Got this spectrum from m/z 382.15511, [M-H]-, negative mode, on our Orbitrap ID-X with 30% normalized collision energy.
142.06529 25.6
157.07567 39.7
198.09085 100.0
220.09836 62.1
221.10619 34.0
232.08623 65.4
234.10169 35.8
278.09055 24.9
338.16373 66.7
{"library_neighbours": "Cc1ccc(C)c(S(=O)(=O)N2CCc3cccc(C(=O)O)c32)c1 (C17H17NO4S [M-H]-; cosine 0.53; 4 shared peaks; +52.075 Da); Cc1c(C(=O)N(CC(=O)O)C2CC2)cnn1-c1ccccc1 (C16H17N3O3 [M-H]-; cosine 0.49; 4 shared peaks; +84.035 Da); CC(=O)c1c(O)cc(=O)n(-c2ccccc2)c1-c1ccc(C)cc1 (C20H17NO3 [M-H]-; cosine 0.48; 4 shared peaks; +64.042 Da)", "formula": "C24H21N3O2", "precursor_ion": "C24H20N3O2-", "fragments": "338.16373 C23H20N3-, 234.10169 C15H12N3-, 232.08623 C15H10N3-, 198.09085 C13H12NO-, 157.07567 C10H9N2-, 142.06529 C10H8N-", "groups": "amide, benzene ring, pyridine", "smiles": "Cc1cc(NC(=O)c2cccn(Cc3ccccc3C)c2=O)c2ccccc2n1"}
